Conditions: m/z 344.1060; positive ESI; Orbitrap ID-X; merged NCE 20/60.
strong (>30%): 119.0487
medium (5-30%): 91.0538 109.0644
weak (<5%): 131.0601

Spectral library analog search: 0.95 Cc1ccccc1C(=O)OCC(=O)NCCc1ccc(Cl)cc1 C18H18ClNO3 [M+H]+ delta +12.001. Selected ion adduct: [M+H]+. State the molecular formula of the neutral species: C17H17N3O3S. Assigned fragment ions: 119.0487 C8H7O+, 109.0644 C7H9O+, 91.0538 C7H7+. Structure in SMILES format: C(=O)(COc1ccccc1)NC(=S)NNC(=O)c1ccc(C)cc1.
